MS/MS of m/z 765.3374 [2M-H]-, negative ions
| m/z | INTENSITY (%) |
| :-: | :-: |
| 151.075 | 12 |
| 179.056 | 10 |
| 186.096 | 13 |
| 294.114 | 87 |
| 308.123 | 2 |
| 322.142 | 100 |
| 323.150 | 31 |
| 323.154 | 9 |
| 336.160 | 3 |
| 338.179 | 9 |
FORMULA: C22H25NO5
FRAGMENTS: 322.142 C20H20NO3-; 294.114 C18H16NO3-; 151.075 C9H11O2-
GROUPS: carboxylic acid, amide, methoxy, benzene ring, piperidine
SMILES: CCOc1ccc(C(=O)N2CCC(C(=O)O)(c3ccccc3)CC2)cc1OC
INSTRUMENT: Bruker timsTOF Pro 2
COLLISION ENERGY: 60 eV
CCS: 289.5
